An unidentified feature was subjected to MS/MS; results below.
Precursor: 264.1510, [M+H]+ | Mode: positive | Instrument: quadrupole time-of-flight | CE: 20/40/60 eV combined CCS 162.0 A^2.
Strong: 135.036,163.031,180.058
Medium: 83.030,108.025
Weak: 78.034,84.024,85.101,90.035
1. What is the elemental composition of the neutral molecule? C14H18FN3O
2. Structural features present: amide, pyridine, imidazole, aryl fluoride
3. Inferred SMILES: c1(C(=O)NC(C)(CC)CC)nc2ccccn2c1F
